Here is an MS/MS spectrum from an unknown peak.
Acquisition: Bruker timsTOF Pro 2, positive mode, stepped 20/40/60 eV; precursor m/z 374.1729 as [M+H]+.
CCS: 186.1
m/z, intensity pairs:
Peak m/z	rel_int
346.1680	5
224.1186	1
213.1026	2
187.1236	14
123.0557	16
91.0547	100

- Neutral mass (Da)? 373.1651
- Which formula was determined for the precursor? C20H20N7O+
- For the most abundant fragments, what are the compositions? 187.1236 C12H15N2+, 123.0557 C6H7N2O+, 91.0547 C7H7+
- Annotation, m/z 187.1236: C12H15N2+
- Fragment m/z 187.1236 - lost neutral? C8H5N5O
- Which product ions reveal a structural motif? 91.0547 = benzyl/tropylium
- Based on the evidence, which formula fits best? C20H19N7O
- Calc. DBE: 15
- Can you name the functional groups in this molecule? amide, benzene ring, pyrazole
- What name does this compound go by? 1-benzyl-3,5-dimethyl-N-[3-(1H-1,2,3,4-tetrazol-1-yl)phenyl]-1H-pyrazole-4-carboxamide
- Structure, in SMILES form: Cc1nn(Cc2ccccc2)c(C)c1C(=O)Nc1cccc(-n2cnnn2)c1
